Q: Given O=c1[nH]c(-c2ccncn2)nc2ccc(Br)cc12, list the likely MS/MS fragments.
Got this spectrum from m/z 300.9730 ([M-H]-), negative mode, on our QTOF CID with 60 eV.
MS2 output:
300.9727: 4 C12H6BrN4O- / 222.0551: 9 C12H6N4O- / 221.0475: 9 C12H5N4O- / 193.0519: 4 C11H5N4- / 143.0252: 5 C8H3N2O- / 114.0218: 6 C7H2N2- / 88.0200: 5 / 78.9197: 100 Br-
CCS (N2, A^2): 155.4
